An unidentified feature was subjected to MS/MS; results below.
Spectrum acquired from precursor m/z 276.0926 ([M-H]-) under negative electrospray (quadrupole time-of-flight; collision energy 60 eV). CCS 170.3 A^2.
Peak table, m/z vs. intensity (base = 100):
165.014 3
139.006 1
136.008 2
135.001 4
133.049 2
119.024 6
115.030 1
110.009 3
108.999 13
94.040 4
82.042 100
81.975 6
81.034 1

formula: C12H15N5OS
smiles: CCSc1ccc(C(=O)NCCc2nnc[nH]2)cn1
name: 6-(ethylsulfanyl)-N-[2-(4H-1,2,4-triazol-3-yl)ethyl]pyridine-3-carboxamide
